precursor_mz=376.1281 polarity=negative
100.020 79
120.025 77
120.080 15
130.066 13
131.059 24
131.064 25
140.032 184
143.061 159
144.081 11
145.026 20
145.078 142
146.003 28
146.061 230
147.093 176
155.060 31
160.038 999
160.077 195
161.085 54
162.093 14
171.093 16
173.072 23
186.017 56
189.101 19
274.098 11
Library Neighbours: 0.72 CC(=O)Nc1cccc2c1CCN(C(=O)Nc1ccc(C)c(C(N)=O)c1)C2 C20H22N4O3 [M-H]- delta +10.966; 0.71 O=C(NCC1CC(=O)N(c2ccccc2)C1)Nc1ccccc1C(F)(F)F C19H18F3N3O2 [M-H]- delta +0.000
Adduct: [M-H]-
Formula: C19H18F3N3O2
Fragments: 160.077 C10H10NO-; 160.038 C7H5F3N-; 147.093 C9H11N2-; 146.061 C9H8NO-; 140.032 C7H4F2N-
Rdbe: 11
Smiles: CC(=O)Nc1cccc2c1CCN(C(=O)Nc1ccc(C(F)(F)F)cc1)C2
Instrument: Bruker timsTOF Pro 2
Collision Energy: 60 eV
Ccs: 193.2
